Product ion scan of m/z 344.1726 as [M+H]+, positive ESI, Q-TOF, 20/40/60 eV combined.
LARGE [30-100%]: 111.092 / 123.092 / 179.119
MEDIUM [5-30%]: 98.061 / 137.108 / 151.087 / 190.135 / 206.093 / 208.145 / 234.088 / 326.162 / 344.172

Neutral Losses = H2O (water) to 326.162
Formula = C17H21N5O3
Groups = secondary amine; furan; pyrazole
Smiles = Cc1nn(C)c(C)c1C1OCCC1NCc1nc(-c2ccco2)no1
